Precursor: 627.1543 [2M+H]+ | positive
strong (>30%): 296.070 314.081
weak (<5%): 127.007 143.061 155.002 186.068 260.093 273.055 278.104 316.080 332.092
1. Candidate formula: C15H12ClN5O
2. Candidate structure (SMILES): Cc1ncc(Cl)c(C(=O)Nc2cccc(-c3ccn[nH]3)c2)n1
3. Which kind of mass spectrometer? Bruker timsTOF Pro 2
4. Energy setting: 20/40/60 eV combined
5. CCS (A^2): 251.0
